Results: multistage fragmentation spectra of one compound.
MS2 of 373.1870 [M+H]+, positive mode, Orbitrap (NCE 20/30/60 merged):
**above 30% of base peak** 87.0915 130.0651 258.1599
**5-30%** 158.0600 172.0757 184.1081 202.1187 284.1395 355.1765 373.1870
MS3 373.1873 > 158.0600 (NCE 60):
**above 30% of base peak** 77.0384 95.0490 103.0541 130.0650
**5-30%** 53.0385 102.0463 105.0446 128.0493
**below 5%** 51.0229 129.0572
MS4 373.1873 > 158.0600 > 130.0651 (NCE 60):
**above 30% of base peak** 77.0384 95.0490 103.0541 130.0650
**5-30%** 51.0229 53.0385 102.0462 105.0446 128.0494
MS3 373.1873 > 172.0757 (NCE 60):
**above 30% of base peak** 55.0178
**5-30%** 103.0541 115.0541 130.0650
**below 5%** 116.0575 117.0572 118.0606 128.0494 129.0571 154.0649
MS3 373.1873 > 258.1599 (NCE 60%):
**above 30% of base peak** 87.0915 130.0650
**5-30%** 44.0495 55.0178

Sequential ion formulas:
C19H25N4O4+ -(C8H15N3O3)-> C11H10NO+
C19H25N4O4+ -(C4H5NO3)-> C15H20N3O+
formula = C19H24N4O4
smiles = O=C(O)CCNC(=O)N1CCN(C(=O)CCc2c[nH]c3ccccc23)CC1
